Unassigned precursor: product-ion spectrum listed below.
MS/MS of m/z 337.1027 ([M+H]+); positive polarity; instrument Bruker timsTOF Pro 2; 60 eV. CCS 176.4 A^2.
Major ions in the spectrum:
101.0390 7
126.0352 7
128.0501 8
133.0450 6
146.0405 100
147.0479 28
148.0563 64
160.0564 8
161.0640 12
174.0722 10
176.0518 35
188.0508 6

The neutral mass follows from [M+H]+ as 337.1027 - 1.0073 = 336.0954 Da.
Of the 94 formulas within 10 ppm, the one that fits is C16H17FN2O3S (+3.1 ppm, RDBE 9).
Fragments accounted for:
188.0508 C11H7FNO+, loss of C5H11NO2S
148.0563 C9H7FN+, loss of C7H11NO3S
147.0479 C6H11O2S+, loss of C10H7FN2O
146.0405 C9H5FN+, loss of C7H13NO3S
Structure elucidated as CC1CCN(C(=O)c2cnc3ccc(F)cc3c2)CCS1(=O)=O; its formula is C16H17FN2O3S.
